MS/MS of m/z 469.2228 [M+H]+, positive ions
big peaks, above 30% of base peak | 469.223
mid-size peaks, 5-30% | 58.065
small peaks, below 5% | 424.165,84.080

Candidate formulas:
C25H32ClF3N2O (0.0 ppm), C14H31F3N6O8 (0.0 ppm), C28H28N4O3 (-1.3 ppm); 99 CHNOPSFCl formulas within 5 ppm
Molecular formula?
C28H28N4O3
Assign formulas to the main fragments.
424.165 C26H22N3O3+, 58.065 C3H8N+
What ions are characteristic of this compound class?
58.065 = dimethyliminium
Elucidated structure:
CN(C)CC1CCn2cc(c3ccccc32)C2=C(C(=O)NC2=O)c2cn(c3ccccc23)CCO1
Substance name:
Ruboxistaurin
Instrument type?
Orbitrap ID-X
CE:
NCE 20%
